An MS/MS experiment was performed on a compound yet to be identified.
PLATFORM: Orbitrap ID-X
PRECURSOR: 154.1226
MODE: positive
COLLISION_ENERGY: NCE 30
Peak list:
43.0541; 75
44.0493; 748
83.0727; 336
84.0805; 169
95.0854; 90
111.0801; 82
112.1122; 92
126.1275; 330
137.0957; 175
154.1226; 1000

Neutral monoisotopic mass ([M+H-H2O]+): 154.1226 + 17.0033 = 171.1259 Da
Single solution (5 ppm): C9H17NO2, -0.2 ppm, RDBE 2.
Proposed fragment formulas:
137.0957 C9H13O+, loss of ammonia (H3N)
126.1275 C8H16N+, loss of carbon monoxide (CO)
84.0805 C5H10N+, loss of C4H6O; tetrahydropyridinium (piperidine type)
83.0727 C5H9N+, loss of C4H7O
44.0493 C2H6N+, loss of C7H10O
Fragment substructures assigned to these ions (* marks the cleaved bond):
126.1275 *C(C)(C)C1CCCNC1
84.0805 *C1CCCNC1
83.0727 *C1CCCNC1
Assigned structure CC(C)(C(=O)O)C1CCCNC1; molecular formula C9H17NO2.
